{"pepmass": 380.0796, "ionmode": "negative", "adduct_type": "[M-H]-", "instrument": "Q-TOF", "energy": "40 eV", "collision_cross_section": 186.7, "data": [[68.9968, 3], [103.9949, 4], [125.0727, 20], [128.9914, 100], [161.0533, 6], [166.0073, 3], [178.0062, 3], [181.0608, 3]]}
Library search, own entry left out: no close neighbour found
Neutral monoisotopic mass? 381.0867
Possible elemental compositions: C9H22F2N5O3PS2 (-0.3 ppm), C15H16ClF4N3O2 (+0.4 ppm), C20H15NO7 (+5.3 ppm), C14H16FN7OS2 (+7.1 ppm), C15H24ClNO4S2 (+8.8 ppm); 146 CHNOPSFCl formulas within 10 ppm
Which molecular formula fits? C15H16ClF4N3O2
Product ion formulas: 161.0533 C6H7F2N2O-, 128.9914 C6H3ClF-, 103.9949 C3F2NO-
Candidate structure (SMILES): O=C(CN1CCN(C(=O)c2cc(Cl)ccc2F)CC1)NCC(F)(F)F
